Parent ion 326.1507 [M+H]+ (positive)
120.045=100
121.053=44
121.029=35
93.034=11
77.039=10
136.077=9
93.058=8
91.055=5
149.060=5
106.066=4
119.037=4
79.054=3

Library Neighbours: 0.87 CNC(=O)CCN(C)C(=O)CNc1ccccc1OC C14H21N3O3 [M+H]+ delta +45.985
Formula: C18H19N3O3
Fragments: 121.053 C7H7NO+, 120.045 C7H6NO+, 93.034 C6H5O+
Smiles: CCOc1ccc(-c2nnc(CNc3ccccc3OC)o2)cc1
Instrument: Bruker timsTOF Pro 2
Collision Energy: 60 eV
Ccs: 182.0
